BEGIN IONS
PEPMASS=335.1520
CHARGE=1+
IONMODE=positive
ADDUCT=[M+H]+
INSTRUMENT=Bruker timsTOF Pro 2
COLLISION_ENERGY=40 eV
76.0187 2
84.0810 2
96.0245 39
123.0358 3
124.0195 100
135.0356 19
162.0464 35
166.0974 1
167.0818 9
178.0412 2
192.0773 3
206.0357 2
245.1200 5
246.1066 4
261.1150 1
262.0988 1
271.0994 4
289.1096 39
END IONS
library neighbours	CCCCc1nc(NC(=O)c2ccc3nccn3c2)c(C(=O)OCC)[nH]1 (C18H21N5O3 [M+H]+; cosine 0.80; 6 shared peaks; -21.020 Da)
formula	C16H19FN4O3
rdbe	9
smiles	CCCCc1nc(NC(=O)c2cncc(F)c2)c(C(=O)OCC)[nH]1
